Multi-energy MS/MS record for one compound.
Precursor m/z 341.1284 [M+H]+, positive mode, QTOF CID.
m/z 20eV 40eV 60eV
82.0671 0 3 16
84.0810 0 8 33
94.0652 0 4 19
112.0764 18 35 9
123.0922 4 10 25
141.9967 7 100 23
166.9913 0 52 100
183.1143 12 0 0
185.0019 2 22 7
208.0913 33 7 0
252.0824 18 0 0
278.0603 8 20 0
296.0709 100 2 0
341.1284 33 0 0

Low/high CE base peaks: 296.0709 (C12H14N3O4S+) / 166.9913 (C6H3N2O2S+).
Annotate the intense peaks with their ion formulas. 296.0709 C12H14N3O4S+, 278.0603 C12H12N3O3S+, 252.0824 C11H14N3O2S+, 208.0913 C10H14N3S+, 185.0019 C6H5N2O3S+, 183.1143 C9H15N2O2+, 166.9913 C6H3N2O2S+, 141.9967 C5H4NO2S+. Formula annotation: C14H20N4O4S. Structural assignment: CN(C)C(=O)N1CCC(C(=O)NCc2nc(C(=O)O)cs2)CC1.
